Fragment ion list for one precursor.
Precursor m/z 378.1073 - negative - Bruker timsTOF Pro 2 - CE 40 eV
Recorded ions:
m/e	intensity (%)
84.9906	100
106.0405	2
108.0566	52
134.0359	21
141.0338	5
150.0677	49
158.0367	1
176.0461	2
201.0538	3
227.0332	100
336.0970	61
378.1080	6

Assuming [M-H]-, subtracting the adduct gives 378.1073 + 1.0073 = 379.1146 Da for the neutral.
Of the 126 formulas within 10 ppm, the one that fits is C18H16F3N3O3 (+0.5 ppm, RDBE 11).
Assigned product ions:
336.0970 C16H13F3N3O2-, loss of ketene (C2H2O)
227.0332 C11H6F3O2-, loss of C7H9N3O
150.0677 C7H8N3O-, loss of C11H7F3O2
141.0338 C10H5O-, loss of C8H10F3N3O2
134.0359 C6H4N3O-, loss of C12H11F3O2
108.0566 C5H6N3-, loss of C13H9F3O3
84.9906 CF3O-, loss of C17H15N3O2
The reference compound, CC(=O)Nc1ccc(NC(=O)C2CC2c2ccc(OC(F)(F)F)cc2)nc1, has the formula C18H16F3N3O3.
